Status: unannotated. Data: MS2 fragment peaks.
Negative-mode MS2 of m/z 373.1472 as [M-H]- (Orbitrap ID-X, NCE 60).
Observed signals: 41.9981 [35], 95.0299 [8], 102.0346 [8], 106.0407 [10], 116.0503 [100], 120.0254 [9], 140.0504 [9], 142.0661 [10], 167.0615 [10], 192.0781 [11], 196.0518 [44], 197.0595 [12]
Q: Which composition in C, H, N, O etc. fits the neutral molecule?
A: C22H19FN4O
Q: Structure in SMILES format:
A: Cn1ccnc1C(NC(=O)C1CC1c1ccc(C#N)cc1)c1ccccc1F
